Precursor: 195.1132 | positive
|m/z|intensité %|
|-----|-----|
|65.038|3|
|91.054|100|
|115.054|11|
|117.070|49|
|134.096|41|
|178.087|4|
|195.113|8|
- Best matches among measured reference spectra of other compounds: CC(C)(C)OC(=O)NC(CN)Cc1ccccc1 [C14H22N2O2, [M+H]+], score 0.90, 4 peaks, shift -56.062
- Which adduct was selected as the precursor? [M+H]+
- Assigned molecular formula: C10H14N2O2
- Annotate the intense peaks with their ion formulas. 178.087 C10H12NO2+, 134.096 C9H12N+, 117.070 C9H9+, 115.054 C9H7+, 91.054 C7H7+
- What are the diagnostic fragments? 91.054 = benzyl/tropylium
- Structural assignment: NC(=O)OCC(N)Cc1ccccc1
- Identified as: Solriamfetol
- Which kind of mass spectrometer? Orbitrap ID-X
- Energy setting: stepped or merged NCE 15/20/60
